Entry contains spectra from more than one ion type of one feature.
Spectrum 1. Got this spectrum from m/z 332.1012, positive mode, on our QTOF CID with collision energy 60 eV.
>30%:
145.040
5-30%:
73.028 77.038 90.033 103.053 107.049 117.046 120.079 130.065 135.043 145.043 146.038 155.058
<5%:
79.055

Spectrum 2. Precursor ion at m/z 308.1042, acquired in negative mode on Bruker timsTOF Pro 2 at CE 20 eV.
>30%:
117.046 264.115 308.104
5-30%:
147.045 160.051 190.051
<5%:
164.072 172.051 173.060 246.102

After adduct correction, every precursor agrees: 309.1120 from 332.1012 as [M+Na]+, 309.1115 from 308.1042 as [M-H]-.
{"formula": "C17H15N3O3", "fragments": "from the [M+Na]+ precursor, 145.040 C8H5N2O+, 117.046 C7H5N2+, 103.053 C8H7+, 77.038 C6H5+, 73.028 C3H5O2+", "smiles": "O=C(NC(Cc1ccccc1)C(=O)O)c1n[nH]c2ccccc12"}
